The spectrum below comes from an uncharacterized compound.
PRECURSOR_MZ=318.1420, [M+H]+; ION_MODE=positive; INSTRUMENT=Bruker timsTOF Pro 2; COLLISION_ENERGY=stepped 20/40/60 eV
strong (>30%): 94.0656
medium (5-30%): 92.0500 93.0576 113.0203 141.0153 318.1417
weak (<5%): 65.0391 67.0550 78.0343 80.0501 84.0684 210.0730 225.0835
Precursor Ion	C17H18F2N3O+
Fragments	141.0153 C7H3F2O+, 94.0656 C6H8N+, 92.0500 C6H6N+
Formula	C17H17F2N3O
Smiles	O=C(c1cccc(F)c1F)N1CCN(Cc2cccnc2)CC1
Name	1-(2,3-difluorobenzoyl)-4-[(pyridin-3-yl)methyl]piperazine
